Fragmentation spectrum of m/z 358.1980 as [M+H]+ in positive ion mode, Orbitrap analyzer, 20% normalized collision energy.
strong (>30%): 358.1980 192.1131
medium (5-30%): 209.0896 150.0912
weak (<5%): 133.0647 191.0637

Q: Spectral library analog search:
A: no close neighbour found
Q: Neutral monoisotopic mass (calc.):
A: 357.1913
Q: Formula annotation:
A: C17H23N7O2
Q: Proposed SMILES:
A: COC1CC(CNC(=O)c2cn(CC3CC3)nn2)N(c2ccncn2)C1
